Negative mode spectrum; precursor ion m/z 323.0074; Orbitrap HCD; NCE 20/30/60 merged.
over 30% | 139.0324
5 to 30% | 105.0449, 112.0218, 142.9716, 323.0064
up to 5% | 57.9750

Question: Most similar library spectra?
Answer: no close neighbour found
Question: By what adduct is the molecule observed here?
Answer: [M-H]-
Question: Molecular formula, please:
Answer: C14H13ClN2OS2
Question: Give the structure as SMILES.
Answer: O=C(CSc1ccc(Cl)cc1)Nc1nc2c(s1)CCC2
